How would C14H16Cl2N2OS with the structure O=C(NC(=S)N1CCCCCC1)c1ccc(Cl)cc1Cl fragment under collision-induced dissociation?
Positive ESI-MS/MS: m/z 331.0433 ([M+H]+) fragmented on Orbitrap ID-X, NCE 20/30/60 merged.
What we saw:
ions = [(331.043,4,"C14H17Cl2N2OS+"),(172.955,3,"C7H3Cl2O+"),(142.068,100,"C7H12NS+"),(109.088,10),(108.080,2),(83.085,11,"C6H11+"),(71.990,2,"C2H2NS+"),(55.054,37,"C4H7+")]
